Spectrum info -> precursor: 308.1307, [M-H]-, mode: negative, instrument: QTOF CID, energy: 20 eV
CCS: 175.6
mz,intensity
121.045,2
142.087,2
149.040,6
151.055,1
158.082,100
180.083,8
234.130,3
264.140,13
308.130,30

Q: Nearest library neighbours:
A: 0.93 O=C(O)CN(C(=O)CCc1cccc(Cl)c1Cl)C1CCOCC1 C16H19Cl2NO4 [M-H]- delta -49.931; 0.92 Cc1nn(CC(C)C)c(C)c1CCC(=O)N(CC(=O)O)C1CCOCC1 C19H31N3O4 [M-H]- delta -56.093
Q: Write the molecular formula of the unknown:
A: C16H20FNO4
Q: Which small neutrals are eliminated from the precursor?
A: CO2 (carbon dioxide) to 264.140
Q: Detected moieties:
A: carboxylic acid, amide, benzene ring, aryl fluoride
Q: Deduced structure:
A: C1COCCC1N(CC(=O)O)C(=O)CCc1ccc(F)cc1
